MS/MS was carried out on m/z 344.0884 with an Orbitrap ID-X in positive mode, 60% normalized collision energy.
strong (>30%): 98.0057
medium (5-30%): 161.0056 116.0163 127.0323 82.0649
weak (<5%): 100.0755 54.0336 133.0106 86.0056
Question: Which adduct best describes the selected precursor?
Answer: [M+H]+
Question: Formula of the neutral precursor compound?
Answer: C17H17N3OS2
Question: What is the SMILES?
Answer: O=C(NCC1CCN1Cc1nccs1)c1csc2ccccc12
